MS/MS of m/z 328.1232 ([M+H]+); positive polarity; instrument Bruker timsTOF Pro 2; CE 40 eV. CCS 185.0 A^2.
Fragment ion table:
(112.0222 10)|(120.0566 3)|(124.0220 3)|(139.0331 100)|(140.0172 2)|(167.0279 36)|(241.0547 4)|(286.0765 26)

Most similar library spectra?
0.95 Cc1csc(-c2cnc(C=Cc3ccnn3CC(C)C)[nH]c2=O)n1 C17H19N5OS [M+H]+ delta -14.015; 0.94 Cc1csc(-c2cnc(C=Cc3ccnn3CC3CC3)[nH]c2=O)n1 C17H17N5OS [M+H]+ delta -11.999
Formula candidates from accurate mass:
C16H17N5OS (+1.7 ppm), C15H22ClN3OS (-3.9 ppm), C9H18FN5O7 (-9.5 ppm); 50 CHNOPSFCl formulas within 10 ppm
State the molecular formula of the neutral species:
C16H17N5OS
Major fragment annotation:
286.0765 C13H12N5OS+
Proposed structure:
Cc1csc(-c2cnc(C=Cc3ccnn3C(C)C)[nH]c2=O)n1
